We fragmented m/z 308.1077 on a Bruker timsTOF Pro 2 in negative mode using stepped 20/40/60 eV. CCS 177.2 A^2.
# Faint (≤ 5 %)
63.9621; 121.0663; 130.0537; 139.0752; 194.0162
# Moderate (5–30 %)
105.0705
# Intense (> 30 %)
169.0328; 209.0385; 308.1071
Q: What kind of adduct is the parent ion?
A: [M-H]-
Q: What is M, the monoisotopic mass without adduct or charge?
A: 309.1147
Q: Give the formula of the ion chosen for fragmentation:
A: C14H18N3O3S-
Q: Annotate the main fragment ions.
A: 169.0328 C8H9O2S-; 105.0705 C8H9-
Q: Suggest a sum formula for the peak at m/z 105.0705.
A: C8H9-
Q: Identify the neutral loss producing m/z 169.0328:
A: C6H9N3O
Q: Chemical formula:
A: C14H19N3O3S
Q: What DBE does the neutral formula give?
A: 7
Q: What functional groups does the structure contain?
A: sulfonamide, benzene ring
Q: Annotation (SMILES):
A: CCc1ccc(S(=O)(=O)Nc2noc(C(C)(C)C)n2)cc1
